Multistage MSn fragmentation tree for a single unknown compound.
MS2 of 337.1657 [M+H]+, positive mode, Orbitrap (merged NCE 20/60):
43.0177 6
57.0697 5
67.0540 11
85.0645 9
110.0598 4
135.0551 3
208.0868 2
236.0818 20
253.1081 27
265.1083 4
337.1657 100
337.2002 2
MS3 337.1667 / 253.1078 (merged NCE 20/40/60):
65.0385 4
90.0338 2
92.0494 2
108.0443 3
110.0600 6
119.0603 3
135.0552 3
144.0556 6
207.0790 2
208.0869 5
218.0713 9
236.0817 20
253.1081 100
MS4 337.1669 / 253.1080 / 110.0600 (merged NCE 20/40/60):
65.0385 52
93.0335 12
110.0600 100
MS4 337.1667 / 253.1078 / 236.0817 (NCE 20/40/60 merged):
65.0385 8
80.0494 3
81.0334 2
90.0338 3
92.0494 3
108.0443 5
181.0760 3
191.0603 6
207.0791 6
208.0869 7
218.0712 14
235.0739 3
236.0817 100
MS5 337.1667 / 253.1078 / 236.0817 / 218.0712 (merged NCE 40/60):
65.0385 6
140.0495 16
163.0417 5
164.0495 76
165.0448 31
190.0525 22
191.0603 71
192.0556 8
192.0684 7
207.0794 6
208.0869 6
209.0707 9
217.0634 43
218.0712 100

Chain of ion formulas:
C19H21N4O2+, minus C5H8O gives C14H13N4O+, minus C8H5N3 gives C6H8NO+
C19H21N4O2+, minus C5H8O gives C14H13N4O+, minus H3N gives C14H10N3O+, minus H2O gives C14H8N3+
- Deduce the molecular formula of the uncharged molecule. C19H20N4O2
- Tentative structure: n1c(Nc2cccc(O)c2)nc2ccccc2c1NCC1CCCO1
- Compound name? GNF-Pf-2034
